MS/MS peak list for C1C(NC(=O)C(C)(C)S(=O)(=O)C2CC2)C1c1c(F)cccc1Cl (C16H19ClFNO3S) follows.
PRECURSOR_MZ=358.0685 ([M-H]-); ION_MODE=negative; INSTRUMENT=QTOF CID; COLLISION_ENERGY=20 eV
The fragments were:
105.0018, 1000 <C3H5O2S->
107.0171, 317 <C3H7O2S->
147.0483, 244 <C6H11O2S->
190.0071, 79
206.0747, 21 <C12H13ClN->
232.0538, 127 <C13H11ClNO->
358.0689, 137 <C16H18ClFNO3S->
